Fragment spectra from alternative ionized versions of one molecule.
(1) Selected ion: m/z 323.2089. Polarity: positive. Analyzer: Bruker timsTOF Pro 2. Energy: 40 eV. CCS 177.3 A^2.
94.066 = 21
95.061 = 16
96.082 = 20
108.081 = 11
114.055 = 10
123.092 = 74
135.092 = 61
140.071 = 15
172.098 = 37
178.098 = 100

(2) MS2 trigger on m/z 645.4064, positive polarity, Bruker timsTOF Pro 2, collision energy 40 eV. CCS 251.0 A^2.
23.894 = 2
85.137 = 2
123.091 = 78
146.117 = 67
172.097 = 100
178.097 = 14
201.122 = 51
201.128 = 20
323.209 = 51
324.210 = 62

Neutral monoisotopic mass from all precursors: 322.2016 from 323.2089 as [M+H]+; 322.1996 from 645.4064 as [2M+H]+.
Formula: C16H26N4O3
Fragments: from the [2M+H]+ precursor, 323.209 C16H27N4O3+; 178.097 C9H12N3O+; 172.097 C8H14NO3+; 146.117 C7H16NO2+; 123.091 C7H11N2+
Smiles: COC1CN(C(=O)NCc2c(C3CC3)cnn2C)C(C)(CO)C1
